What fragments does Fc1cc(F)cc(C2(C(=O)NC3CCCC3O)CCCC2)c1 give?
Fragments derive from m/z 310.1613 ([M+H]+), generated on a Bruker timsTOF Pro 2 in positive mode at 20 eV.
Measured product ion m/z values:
181.083 1.00 <C11H11F2+>, 292.151 0.49 <C17H20F2NO+>, 310.162 0.45 <C17H22F2NO2+>, 226.105 0.19 <C12H14F2NO+>, 84.081 0.10 <C5H10N+>, 127.036 0.04 <C7H5F2+>
